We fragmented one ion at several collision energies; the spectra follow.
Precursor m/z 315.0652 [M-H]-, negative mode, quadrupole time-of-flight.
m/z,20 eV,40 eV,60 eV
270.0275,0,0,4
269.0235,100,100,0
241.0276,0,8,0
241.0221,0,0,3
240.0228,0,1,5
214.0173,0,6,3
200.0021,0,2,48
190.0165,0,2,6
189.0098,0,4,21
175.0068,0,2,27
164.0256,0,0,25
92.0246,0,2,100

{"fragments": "269.0235 C13H6ClN4O-", "formula": "C15H13ClN4O2", "name": "ethyl N-[2-(4-chlorophenyl)imidazo[1,2-a]pyrimidin-3-yl]carbamate", "smiles": "CCOC(=O)Nc1c(-c2ccc(Cl)cc2)nc2ncccn12"}
